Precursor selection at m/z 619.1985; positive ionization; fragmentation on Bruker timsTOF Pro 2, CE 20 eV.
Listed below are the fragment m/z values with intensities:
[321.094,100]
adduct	[2M+Na]+
formula	C13H13F3N4O
